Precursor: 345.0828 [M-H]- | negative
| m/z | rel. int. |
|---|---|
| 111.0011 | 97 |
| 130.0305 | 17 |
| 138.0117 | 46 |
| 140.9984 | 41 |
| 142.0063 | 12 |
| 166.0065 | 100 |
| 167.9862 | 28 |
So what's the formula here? C15H17ClF2N2O3. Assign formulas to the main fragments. 167.9862 C7H3ClNO2-, 166.0065 C8H5ClNO-, 142.0063 C6H5ClNO-, 138.0117 C7H5ClN-. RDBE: 7. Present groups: amide; lactam; benzene ring; aryl chloride. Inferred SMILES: O=C(CC1CCCC(=O)N1)Nc1ccc(Cl)cc1OCC(F)F. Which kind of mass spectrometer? Bruker timsTOF Pro 2. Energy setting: 40 eV. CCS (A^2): 177.7.
